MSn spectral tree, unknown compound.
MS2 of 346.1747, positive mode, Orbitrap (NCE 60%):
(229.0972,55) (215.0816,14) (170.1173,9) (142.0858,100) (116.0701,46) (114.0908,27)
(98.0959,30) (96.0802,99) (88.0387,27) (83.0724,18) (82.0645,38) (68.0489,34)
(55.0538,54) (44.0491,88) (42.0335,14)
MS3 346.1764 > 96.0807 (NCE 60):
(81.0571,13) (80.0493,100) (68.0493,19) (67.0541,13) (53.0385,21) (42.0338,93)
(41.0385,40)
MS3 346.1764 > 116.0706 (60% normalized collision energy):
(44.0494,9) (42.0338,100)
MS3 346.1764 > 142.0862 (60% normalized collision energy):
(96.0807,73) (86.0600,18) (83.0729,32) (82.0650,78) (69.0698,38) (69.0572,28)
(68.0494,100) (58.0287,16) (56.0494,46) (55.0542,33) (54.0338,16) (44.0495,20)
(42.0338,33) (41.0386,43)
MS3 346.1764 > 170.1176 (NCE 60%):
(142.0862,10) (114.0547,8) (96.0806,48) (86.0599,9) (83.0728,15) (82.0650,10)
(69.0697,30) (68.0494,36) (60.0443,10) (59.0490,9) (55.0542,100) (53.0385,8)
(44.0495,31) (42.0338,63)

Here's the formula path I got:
C18H24N3O4+ -(C12H14N2O4)-> C6H10N+
C18H24N3O4+ -(C13H14N2O2)-> C5H10NO2+
C18H24N3O4+ -(C11H12N2O2)-> C7H12NO2+
C18H24N3O4+ -(C9H8N2O2)-> C9H16NO2+
How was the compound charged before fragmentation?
[M+H]+
Proposed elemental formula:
C18H23N3O4
Connectivity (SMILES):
CCOC(=O)CN1CCC(N2CC(=O)N(c3ccccc3)C2=O)CC1
